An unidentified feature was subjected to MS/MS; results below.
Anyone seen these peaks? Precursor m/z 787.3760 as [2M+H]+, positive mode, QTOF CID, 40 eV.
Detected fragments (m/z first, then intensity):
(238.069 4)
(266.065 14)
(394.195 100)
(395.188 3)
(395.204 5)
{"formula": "C23H24FN3O2", "smiles": "CNCC1CCCN(C(=O)c2ccccc2-c2ncc(-c3ccccc3F)o2)C1"}
